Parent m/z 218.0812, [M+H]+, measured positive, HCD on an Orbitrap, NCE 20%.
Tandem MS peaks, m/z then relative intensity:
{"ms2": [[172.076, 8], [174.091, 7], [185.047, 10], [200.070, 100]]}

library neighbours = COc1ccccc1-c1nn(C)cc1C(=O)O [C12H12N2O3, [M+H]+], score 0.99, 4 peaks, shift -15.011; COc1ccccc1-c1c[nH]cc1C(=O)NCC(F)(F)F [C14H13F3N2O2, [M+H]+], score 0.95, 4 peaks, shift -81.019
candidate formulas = C12H11NO3 (+0.1 ppm), C10H13F2NS (+1.1 ppm), C7H14F3NOS (-4.1 ppm), C6H12N5O2P (+4.9 ppm); 5 CHNOPSFCl formulas within 5 ppm
formula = C12H11NO3
fragments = 200.070 C12H10NO2+, 185.047 C11H7NO2+, 174.091 C11H12NO+, 172.076 C11H10NO+
name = 4-(2-methoxyphenyl)-1H-pyrrole-3-carboxylic acid
smiles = c1[nH]cc(-c2ccccc2OC)c1C(=O)O
